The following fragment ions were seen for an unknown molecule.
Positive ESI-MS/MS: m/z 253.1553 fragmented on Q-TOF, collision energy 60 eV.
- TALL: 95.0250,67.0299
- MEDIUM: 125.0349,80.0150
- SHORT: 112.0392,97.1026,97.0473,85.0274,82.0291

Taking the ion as [M+H]+, the neutral mass is 253.1553 - 1.0073 = 252.1480 Da.
My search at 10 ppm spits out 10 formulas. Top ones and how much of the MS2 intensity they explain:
C10H21FN2O4 -2.0 ppm, 85%
C13H20N2O3 +2.5 ppm, 98%
C11H25O4P -4.1 ppm, 91%
C8H21ClN6O +5.9 ppm, 59%
Under C13H20N2O3, m/z 80.0150 reads as C4H2NO+; under C11H25O4P it has no valid formula.
Assigned: C13H20N2O3; ppm error +2.5; rings + double bonds 5.
Product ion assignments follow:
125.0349 C5H5N2O2+, loss of C8H16O
112.0392 C5H6NO2+, loss of C8H15NO
95.0250 C4H3N2O+, loss of C9H18O2
82.0291 C4H4NO+, loss of C9H17NO2
80.0150 C4H2NO+, loss of C9H19NO2
67.0299 C3H3N2+, loss of C10H18O3
Parts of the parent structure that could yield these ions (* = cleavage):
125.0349 *Cc1nocc1C(=O)N*
112.0392 *c1conc1COC
82.0291 *Cc1nocc1*
80.0150 *Cc1nocc1*
In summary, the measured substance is C1CC(C)CCC1NC(=O)c1conc1COC, of composition C13H20N2O3.
